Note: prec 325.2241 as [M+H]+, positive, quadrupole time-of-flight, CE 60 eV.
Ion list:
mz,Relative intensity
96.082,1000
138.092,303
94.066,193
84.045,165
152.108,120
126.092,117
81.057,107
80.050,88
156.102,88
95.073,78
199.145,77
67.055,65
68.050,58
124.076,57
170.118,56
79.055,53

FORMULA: C16H28N4O3
GROUPS: amide, alcohol, tertiary amine, piperidine
SMILES: C(=O)(NCC(C)O)C1CCN(Cc2noc(C(C)(C)C)n2)CC1
NAME: 1-[(5-tert-butyl-1,2,4-oxadiazol-3-yl)methyl]-N-(2-hydroxypropyl)piperidine-4-carboxamide
